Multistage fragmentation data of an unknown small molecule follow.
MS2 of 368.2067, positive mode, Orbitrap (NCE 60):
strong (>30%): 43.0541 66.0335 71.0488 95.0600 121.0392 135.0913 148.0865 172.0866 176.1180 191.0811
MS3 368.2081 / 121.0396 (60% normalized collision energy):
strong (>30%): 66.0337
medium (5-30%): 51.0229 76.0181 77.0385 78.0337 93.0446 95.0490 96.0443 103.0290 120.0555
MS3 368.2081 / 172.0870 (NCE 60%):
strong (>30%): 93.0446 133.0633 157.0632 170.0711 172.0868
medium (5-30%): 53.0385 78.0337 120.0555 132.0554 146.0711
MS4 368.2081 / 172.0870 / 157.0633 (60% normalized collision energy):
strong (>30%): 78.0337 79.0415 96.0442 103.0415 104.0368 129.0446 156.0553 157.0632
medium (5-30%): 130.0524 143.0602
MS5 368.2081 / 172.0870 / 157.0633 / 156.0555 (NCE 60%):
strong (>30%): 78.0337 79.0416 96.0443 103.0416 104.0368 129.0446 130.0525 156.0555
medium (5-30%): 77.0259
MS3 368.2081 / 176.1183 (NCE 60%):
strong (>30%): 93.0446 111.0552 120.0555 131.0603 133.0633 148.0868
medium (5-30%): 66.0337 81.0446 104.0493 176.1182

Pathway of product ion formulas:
C20H26N5O2+, minus C14H21N3O gives C6H5N2O+
C20H26N5O2+, minus C10H16N2O2 gives C10H10N3+, minus CH3 gives C9H7N3+, minus H gives C9H6N3+
C20H26N5O2+, minus C10H12N2O2 gives C10H14N3+
Adduct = [M+H]+
Formula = C20H25N5O2
Smiles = CC(C)C(=O)Nc1cc(C(=O)Nc2cccnc2N2CCCCC2)ccn1
